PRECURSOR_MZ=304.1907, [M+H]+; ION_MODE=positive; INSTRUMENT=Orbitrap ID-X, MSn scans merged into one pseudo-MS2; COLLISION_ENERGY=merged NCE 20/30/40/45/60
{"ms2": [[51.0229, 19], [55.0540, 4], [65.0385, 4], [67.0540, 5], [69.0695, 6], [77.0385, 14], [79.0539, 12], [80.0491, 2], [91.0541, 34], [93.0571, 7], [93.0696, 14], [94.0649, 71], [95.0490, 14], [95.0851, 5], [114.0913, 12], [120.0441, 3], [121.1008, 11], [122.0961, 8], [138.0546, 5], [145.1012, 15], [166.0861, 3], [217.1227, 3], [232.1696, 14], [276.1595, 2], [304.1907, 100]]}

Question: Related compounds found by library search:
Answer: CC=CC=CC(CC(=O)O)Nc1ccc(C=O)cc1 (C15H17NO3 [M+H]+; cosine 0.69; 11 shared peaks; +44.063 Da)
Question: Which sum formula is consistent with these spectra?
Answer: C18H25NO3
Question: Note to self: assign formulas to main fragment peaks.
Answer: 94.0649 C6H8N+, 91.0541 C7H7+, 51.0229 C4H3+
Question: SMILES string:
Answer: CCOC(=O)c1ccc(NC(=O)CCC2CCCCC2)cc1
